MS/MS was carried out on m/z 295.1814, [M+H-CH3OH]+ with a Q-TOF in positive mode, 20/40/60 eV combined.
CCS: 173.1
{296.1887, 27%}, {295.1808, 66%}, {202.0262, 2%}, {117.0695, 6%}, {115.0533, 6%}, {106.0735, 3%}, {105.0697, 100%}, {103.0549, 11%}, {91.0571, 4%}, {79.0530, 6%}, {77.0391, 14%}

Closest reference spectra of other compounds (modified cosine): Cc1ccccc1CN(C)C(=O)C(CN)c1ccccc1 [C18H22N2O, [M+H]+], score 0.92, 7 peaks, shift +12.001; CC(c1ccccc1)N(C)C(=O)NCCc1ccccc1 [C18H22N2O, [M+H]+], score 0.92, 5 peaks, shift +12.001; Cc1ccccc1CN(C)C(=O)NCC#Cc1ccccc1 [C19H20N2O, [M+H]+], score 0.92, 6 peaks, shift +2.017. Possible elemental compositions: C17H27FN2O3 (-0.7 ppm), C11H28FN6O2P (+2.5 ppm), C20H26N2O2 (+2.8 ppm), C15H26F4N2O (+6.8 ppm); 27 CHNOPSFCl formulas within 10 ppm. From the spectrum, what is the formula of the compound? C20H26N2O2. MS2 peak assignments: 117.0695 C9H9+, 115.0533 C9H7+, 105.0697 C8H9+, 103.0549 C8H7+, 79.0530 C6H7+, 77.0391 C6H5+. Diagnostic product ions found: 77.0391 = phenyl. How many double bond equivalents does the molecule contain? 9. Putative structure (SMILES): COCC(Cc1ccccc1)N(C)C(=O)NCc1cccc(C)c1.
